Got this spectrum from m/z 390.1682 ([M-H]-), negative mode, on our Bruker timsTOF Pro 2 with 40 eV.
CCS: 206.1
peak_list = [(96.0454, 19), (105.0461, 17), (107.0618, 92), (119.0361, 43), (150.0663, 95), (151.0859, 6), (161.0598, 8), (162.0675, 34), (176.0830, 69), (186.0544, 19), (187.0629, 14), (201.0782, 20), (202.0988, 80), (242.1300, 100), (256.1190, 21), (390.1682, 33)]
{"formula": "C20H21N7O2", "smiles": "O=C(c1n[nH]c2c1CCC2)N1CC2CCCC2(c2nc(-c3cnccn3)no2)C1"}
